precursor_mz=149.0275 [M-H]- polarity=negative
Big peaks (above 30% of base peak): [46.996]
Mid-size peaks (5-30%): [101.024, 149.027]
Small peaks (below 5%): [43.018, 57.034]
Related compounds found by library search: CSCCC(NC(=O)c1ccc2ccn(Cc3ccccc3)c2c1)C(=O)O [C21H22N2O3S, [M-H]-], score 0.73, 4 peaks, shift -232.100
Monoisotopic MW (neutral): 150.0351
What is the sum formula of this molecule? C5H10O3S
What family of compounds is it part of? Lipids and lipid-like molecules / Fatty Acyls
Resolved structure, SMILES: S(C)CCC(O)C(=O)O
Common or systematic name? 2-Hydroxy-4-(methylthio)butyric acid
It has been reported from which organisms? Arabidopsis thaliana
Which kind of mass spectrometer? Orbitrap ID-X
CE: 30% (normalized)
